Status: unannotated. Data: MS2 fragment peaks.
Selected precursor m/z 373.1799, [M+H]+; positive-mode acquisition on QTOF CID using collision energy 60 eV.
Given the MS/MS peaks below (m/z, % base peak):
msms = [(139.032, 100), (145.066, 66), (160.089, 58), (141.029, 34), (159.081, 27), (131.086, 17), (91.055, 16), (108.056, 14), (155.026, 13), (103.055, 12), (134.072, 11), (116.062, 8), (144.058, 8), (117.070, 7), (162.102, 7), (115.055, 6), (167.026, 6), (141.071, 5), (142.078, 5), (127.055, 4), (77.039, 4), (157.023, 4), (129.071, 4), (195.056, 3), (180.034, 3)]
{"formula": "C20H25ClN4O", "smiles": "Cc1cc(Cl)cc2c1OCCCC2NC1CCN(c2ncccn2)CC1", "name": "N-(7-chloro-9-methyl-2,3,4,5-tetrahydro-1-benzoxepin-5-yl)-1-(pyrimidin-2-yl)piperidin-4-amine"}
